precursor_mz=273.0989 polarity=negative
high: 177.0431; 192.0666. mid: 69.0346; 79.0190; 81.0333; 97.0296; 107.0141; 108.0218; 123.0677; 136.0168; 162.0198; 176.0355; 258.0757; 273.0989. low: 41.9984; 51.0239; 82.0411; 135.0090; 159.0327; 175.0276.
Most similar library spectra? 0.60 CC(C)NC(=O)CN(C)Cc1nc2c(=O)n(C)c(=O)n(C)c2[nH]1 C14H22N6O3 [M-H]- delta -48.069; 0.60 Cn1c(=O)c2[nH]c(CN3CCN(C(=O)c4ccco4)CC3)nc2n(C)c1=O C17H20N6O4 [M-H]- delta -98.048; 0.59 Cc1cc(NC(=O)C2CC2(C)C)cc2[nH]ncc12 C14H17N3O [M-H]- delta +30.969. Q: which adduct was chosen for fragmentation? [M-H]-. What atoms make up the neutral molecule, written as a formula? C13H14N4O3. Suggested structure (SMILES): COc1ccc(O)c(C(=O)N2CCn3cnnc3C2)c1. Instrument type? Orbitrap ID-X, MSn scans merged into one pseudo-MS2. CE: stepped or merged NCE 20/30/40/60.
